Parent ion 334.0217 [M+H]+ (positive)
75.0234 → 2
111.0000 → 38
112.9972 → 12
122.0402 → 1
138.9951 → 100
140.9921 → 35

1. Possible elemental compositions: C15H9ClFN3OS (+1.6 ppm), C11H8FNO10 (+3.6 ppm), C10H18Cl2NO3PS (+6.7 ppm); 90 CHNOPSFCl formulas within 10 ppm
2. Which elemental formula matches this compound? C15H9ClFN3OS
3. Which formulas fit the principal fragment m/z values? 138.9951 C7H4ClO+; 111.0000 C6H4Cl+
4. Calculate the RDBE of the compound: 12
5. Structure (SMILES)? c1cc(-c2nsc(NC(=O)c3cccc(Cl)c3)n2)ccc1F
6. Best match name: 3-chloro-N-[3-(4-fluorophenyl)-1,2,4-thiadiazol-5-yl]benzamide
7. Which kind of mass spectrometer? Bruker timsTOF Pro 2
8. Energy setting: 40 eV
9. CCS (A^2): 174.8
